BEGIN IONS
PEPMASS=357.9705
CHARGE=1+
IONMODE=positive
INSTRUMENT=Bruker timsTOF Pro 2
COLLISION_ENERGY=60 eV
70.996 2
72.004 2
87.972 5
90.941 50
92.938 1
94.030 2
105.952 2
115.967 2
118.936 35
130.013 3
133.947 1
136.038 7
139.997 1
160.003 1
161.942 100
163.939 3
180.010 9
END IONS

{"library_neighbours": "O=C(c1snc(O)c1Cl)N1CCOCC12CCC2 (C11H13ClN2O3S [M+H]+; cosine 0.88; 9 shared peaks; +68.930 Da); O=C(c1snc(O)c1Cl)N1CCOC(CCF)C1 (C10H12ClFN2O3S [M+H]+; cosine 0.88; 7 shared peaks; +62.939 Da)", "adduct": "[M+H]+", "candidate_formulas": "C10H4N3O10P (-0.6 ppm), C10H7ClF3N3O2S2 (+3.3 ppm), C10H4F5N3O2S2 (-9.2 ppm); 99 CHNOPSFCl formulas within 10 ppm", "formula": "C10H7ClF3N3O2S2", "fragments": "180.010 C6H5F3NS+, 161.942 C4HClNO2S+", "name": "4-chloro-3-hydroxy-N-[2,2,2-trifluoro-1-(4-methyl-1,3-thiazol-2-yl)ethyl]-1,2-thiazole-5-carboxamide", "smiles": "Cc1csc(C(NC(=O)c2snc(O)c2Cl)C(F)(F)F)n1"}
